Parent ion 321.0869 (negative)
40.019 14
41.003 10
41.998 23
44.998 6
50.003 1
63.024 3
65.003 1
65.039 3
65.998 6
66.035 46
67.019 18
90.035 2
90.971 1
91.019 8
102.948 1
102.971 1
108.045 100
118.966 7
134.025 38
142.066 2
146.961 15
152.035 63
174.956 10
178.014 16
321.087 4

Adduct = [M-H]-
Formula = C18H14N2O4
Precursor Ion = C18H13N2O4-
Groups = carboxylic acid; phenol; urea; benzene ring
Smiles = O=C(Nc1cc(O)cc(C(=O)O)c1)Nc1ccc2ccccc2c1
Name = FzM1.8
Instrument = Orbitrap ID-X, MSn scans merged into one pseudo-MS2
Collision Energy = stepped or merged NCE 15/20/40/60
